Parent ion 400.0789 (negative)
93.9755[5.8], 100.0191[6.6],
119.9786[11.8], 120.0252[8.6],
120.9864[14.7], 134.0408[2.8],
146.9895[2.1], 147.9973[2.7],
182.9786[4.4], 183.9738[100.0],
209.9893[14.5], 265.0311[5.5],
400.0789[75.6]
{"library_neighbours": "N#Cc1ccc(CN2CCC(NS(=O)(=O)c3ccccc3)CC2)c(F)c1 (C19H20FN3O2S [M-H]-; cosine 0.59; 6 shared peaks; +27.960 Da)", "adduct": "[M-H]-", "neutral_mass": "401.0877", "candidate_formulas": "C9H23ClF2N5O4PS (-0.8 ppm), C18H14F2N5O2P (+2.1 ppm), C15H22ClF2NO5S (-3.4 ppm), C19H17ClFN5S (-3.9 ppm); 92 CHNOPSFCl formulas within 5 ppm", "formula": "C19H17ClFN5S", "fragments": "265.0311 C11H10ClN4S-; 209.9893 C8H5ClN3S-; 183.9738 C6H3ClN3S-; 120.0252 C7H3FN-; 100.0191 C7H2N-", "groups": "tertiary amine, nitrile, benzene ring, piperidine, thiophene, pyrimidine, aryl fluoride", "smiles": "N#Cc1cc(CN2CCC(Nc3ncnc4sc(Cl)cc34)CC2)ccc1F", "instrument": "Orbitrap ID-X, MSn scans merged into one pseudo-MS2", "collision_energy": "NCE 20/40/45/60 merged"}
